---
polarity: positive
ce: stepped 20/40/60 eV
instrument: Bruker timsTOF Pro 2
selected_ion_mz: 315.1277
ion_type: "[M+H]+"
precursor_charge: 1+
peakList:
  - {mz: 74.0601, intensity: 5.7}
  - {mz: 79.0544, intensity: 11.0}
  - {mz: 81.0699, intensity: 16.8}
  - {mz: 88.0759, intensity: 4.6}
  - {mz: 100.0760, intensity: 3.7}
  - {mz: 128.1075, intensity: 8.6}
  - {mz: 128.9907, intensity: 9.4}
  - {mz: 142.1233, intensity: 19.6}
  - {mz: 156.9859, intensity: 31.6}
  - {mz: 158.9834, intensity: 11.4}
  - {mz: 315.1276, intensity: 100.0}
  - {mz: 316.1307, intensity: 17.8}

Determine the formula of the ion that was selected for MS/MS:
C15H21ClFN2O2+
What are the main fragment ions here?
156.9859 C7H3ClFO+; 142.1233 C8H16NO+; 128.9907 C6H3ClF+; 81.0699 C6H9+; 79.0544 C6H7+
m/z 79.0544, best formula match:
C6H7+
Name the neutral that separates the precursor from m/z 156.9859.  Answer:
C8H18N2O
What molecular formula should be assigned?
C15H20ClFN2O2
Which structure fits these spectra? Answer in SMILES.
O=C(NCC1CCCCN1CCO)c1cccc(Cl)c1F
Q: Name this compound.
3-chloro-2-fluoro-N-{[1-(2-hydroxyethyl)piperidin-2-yl]methyl}benzamide
